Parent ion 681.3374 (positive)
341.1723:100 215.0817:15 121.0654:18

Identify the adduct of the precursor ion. [2M+H]+. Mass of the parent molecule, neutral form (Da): 340.1648. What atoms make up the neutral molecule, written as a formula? C17H20N6O2. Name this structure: N-[(4,5-dimethyl-4H-1,2,4-triazol-3-yl)methyl]-1-[(4-methoxyphenyl)methyl]-1H-pyrazole-4-carboxamide. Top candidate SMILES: COc1ccc(Cn2cc(C(=O)NCc3nnc(C)n3C)cn2)cc1. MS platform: Bruker timsTOF Pro 2. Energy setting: 40 eV. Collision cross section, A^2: 245.7.
